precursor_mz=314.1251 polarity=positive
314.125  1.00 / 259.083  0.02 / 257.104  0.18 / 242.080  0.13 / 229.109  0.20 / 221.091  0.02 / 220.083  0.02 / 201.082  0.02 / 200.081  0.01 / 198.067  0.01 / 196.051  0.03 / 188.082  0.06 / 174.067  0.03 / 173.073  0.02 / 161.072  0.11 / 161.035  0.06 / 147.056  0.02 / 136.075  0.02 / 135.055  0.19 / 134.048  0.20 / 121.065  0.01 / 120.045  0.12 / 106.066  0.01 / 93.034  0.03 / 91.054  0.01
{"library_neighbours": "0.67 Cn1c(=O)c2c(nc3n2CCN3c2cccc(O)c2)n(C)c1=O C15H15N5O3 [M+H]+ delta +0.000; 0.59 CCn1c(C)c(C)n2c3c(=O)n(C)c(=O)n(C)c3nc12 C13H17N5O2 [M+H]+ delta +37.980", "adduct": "[M+H]+", "formula": "C15H15N5O3", "groups": "phenol; aniline nitrogen; benzene ring; imidazole; pyrimidine", "smiles": "Cn1c(=O)c2c(nc3n2CCN3c2ccccc2O)n(C)c1=O", "instrument": "Bruker timsTOF Pro 2", "collision_energy": "20/40/60 eV combined", "ccs": "170.9"}
